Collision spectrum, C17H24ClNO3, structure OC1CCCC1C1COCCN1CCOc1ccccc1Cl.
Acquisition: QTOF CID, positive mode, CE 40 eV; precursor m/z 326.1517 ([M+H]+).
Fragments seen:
mass/charge      height       label
-----------------------------------
   308.1421           7 C17H23ClNO2+
   240.0793         100 C12H15ClNO2+
   226.0641           4
   198.0688          26 C10H13ClNO+
   155.0267          20    C8H8ClO+
   153.1155           3    C9H15NO+
   123.1047           4     C8H13N+
   120.0579           3
   112.0764          28    C6H10NO+
    98.0606           3     C5H8NO+
    93.0704           6       C7H9+
    91.0547          10       C7H7+
    88.0763           4    C4H10NO+
    86.0604           6     C4H8NO+
    85.0526          12     C4H7NO+
    84.0814           6     C5H10N+
